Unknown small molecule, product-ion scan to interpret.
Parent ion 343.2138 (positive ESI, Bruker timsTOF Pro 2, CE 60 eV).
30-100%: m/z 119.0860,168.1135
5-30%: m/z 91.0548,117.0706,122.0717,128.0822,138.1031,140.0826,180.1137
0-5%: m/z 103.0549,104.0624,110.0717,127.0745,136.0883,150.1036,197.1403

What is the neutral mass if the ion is [M+H]+? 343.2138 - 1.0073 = 342.2065 Da.
Mass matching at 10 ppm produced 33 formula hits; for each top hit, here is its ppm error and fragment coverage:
C16H27FN4O3 -0.6 ppm, 100%
C19H26N4O2 +2.8 ppm, 100%
C16H30N4O2S -7.1 ppm, 100%
Fragment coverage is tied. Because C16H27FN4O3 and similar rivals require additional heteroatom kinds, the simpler C19H26N4O2 is chosen (+2.8 ppm; RDBE 9).
Fragment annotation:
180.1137 C9H14N3O+, loss of C10H13NO
168.1135 C8H14N3O+, loss of C11H13NO
140.0826 C6H10N3O+, loss of C13H17NO
138.1031 C7H12N3+, loss of C12H15NO2
128.0822 C5H10N3O+, loss of C14H17NO
122.0717 C6H8N3+, loss of C13H19NO2
119.0860 C9H11+, loss of C10H16N4O2
117.0706 C9H9+, loss of C10H18N4O2
91.0548 C7H7+, loss of C12H20N4O2; benzyl/tropylium
Identity: 2-(2,5-dimethylphenyl)-1-{3-[5-(hydroxymethyl)-4-methyl-4H-1,2,4-triazol-3-yl]piperidin-1-yl}ethan-1-one, C19H26N4O2, structure Cc1ccc(C)c(CC(=O)N2CCCC(c3nnc(CO)n3C)C2)c1.
